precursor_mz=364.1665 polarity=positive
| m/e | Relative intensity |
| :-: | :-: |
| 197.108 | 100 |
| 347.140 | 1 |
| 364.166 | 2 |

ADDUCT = [M+H]+
CANDIDATE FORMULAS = C12H23FN7O3P (+2.3 ppm), C21H21N3O3 (+2.6 ppm), C18H23ClFN5 (-9.3 ppm), C15H26FN3O4S (-9.9 ppm); 69 CHNOPSFCl formulas within 10 ppm
FORMULA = C21H21N3O3
FRAGMENTS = 197.108 C13H13N2+
RDBE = 13
SMILES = COc1cccc(C(N)=O)c1OCc1nn(-c2ccccc2)c2c1CCC2
INSTRUMENT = Bruker timsTOF Pro 2
COLLISION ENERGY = 20 eV
CCS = 185.7
